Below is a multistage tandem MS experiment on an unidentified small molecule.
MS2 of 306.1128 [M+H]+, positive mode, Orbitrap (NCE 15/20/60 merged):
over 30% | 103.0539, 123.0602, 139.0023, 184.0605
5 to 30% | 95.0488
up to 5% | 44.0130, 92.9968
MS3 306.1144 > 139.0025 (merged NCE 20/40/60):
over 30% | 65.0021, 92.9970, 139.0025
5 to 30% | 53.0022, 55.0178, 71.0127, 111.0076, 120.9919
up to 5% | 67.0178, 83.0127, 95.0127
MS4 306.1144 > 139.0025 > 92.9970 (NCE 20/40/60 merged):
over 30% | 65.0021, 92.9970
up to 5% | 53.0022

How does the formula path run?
C16H17FNO4+ -(C10H14FN)-> C6H3O4+ -(CH2O2)-> C5HO2+
FORMULA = C16H16FNO4
NAME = 5-{ethyl[1-(4-fluorophenyl)ethyl]carbamoyl}furan-3-carboxylic acid
SMILES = CCN(C(=O)c1cc(C(=O)O)co1)C(C)c1ccc(F)cc1
